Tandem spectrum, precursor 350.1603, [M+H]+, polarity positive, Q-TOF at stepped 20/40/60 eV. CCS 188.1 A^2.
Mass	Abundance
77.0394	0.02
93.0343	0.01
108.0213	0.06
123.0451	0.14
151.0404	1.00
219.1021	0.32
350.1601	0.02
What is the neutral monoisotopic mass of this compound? 349.1525
Proposed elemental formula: C18H23NO6
Fragmentation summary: 219.1021 C13H15O3+; 151.0404 C8H7O3+; 123.0451 C7H7O2+
Any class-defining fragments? 77.0394 = phenyl
What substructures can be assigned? carboxylic acid; amide; methoxy; benzene ring; morpholine
Identify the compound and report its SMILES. COc1cc(C(=O)N2CCOCC2C(=O)O)ccc1OC1CCCC1
Library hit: 4-[4-(cyclopentyloxy)-3-methoxybenzoyl]morpholine-3-carboxylic acid
